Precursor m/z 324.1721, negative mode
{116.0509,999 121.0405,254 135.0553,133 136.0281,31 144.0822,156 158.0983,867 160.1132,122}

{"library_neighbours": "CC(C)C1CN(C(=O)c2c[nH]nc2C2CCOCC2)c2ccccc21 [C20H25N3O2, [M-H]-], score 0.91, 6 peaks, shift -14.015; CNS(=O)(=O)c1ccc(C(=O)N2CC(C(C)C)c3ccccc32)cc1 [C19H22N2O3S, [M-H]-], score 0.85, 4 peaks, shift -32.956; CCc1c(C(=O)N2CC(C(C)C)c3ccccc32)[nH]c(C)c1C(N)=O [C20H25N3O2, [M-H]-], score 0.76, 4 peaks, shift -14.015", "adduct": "[M-H]-", "formula": "C19H23N3O2", "fragments": "158.0983 C11H12N-, 144.0822 C10H10N-, 135.0553 C7H7N2O-, 121.0405 C6H5N2O-, 116.0509 C8H6N-", "rdbe": "10", "groups": "amide, benzene ring, pyrazole", "smiles": "CC(C)C1CN(C(=O)c2c[nH]nc2C2CCOC2)c2ccccc21", "instrument": "Bruker timsTOF Pro 2", "collision_energy": "60 eV", "ccs": "183.9"}
